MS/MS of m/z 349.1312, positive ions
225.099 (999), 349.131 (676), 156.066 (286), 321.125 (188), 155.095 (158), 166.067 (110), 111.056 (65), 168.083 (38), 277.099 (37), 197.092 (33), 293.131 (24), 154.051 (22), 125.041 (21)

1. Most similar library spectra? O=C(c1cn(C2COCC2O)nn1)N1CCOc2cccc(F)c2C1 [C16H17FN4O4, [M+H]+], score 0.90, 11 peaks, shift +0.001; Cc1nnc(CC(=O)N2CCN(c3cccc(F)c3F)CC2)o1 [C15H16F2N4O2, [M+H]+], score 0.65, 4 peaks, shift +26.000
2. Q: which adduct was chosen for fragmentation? [M+H]+
3. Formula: C16H17FN4O4
4. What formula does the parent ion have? C16H18FN4O4+
5. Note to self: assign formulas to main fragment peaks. 168.083 C9H11FNO+; 166.067 C9H9FNO+
6. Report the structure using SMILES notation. C1(n2cc(C(=O)N3CCOc4c(F)cccc4C3)nn2)COCC1O
7. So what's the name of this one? (3S,4R)-4-[4-(9-fluoro-2,3,4,5-tetrahydro-1,4-benzoxazepine-4-carbonyl)-1H-1,2,3-triazol-1-yl]oxolan-3-ol
8. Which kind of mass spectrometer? Bruker timsTOF Pro 2
9. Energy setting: 20 eV
10. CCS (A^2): 176.8
